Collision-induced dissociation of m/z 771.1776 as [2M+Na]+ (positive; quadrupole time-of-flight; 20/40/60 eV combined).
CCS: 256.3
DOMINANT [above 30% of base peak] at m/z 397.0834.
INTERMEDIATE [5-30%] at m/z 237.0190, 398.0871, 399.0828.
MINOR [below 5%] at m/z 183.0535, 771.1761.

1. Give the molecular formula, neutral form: C18H18N2O5S
2. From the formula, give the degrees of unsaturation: 11
3. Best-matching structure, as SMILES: c1cccc2c1N(S(=O)(=O)c1cc(C(=O)O)cc(C)c1C)CC(=O)N2C
